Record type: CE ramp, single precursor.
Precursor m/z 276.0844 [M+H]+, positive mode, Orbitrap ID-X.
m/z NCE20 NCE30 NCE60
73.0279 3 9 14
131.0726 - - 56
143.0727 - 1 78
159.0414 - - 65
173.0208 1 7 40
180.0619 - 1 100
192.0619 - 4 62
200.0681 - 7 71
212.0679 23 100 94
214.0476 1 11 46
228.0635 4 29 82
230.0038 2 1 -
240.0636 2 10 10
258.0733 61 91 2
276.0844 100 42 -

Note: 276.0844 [C12H13F3NO3+] is the top peak at low CE, replaced by 180.0619 [C10H8F2N+] once the energy is high.
1. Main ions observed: 258.0733 C12H11F3NO2+; 240.0636 C12H9F3NO+; 228.0635 C11H9F3NO+; 214.0476 C10H7F3NO+; 212.0679 C11H9F3N+; 200.0681 C10H9F3N+; 192.0619 C11H8F2N+; 180.0619 C10H8F2N+
2. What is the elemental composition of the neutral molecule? C12H12F3NO3
3. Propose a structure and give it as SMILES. O=C(O)c1cc(C(F)(F)F)ccc1N1CCOCC1
